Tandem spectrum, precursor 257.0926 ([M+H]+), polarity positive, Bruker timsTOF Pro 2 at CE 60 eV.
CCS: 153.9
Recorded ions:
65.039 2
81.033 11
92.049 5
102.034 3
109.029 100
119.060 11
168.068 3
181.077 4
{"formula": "C14H12N2O3", "smiles": "Cc1ccoc1C(=O)N1CC(=O)Nc2ccccc21"}
